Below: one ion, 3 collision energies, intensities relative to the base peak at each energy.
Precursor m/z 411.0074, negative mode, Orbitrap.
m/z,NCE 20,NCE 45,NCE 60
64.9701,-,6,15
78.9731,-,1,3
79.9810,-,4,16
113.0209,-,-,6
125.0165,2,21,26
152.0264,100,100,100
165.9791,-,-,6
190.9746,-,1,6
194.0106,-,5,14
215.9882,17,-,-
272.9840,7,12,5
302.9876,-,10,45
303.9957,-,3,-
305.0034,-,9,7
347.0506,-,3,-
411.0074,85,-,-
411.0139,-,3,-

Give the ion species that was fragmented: [M-H]-. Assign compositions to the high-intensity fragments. 215.9882 C8H7ClNO2S-; 194.0106 C9H8NS2-; 125.0165 C7H6Cl-; 79.9810 H2NO2S-; 64.9701 HO2S-. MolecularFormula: C17H17ClN2O2S3. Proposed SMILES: Cc1csc(-c2cc(S(=O)(=O)NCCc3ccc(Cl)cc3)c(C)s2)n1. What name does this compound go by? N-[2-(4-chlorophenyl)ethyl]-2-methyl-5-(4-methyl-1,3-thiazol-2-yl)thiophene-3-sulfonamide.
